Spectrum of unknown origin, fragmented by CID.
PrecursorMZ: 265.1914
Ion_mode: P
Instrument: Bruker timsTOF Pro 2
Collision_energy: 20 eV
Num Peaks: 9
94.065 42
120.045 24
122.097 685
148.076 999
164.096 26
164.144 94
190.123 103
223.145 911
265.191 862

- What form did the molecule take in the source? [M+H]+
- State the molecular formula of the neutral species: C15H24N2O2
- SMILES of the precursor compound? c1cc(N(CC)C(C)C)ccc1C(=O)NCC(C)O
